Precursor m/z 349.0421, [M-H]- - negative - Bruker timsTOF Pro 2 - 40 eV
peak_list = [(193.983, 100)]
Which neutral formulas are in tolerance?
C16H15ClN2O3S (+0.5 ppm), C14H14N4O3S2 (-3.9 ppm), C15H4F2N8O (+5.0 ppm); 132 CHNOPSFCl formulas within 10 ppm
What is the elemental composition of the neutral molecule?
C16H15ClN2O3S
Note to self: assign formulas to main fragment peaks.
193.983 C9H5ClNS-
What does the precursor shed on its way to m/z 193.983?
C7H9NO3
Molecular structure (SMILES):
O=C(O)C1CCCN(C(=O)c2csc(-c3cccc(Cl)c3)n2)C1
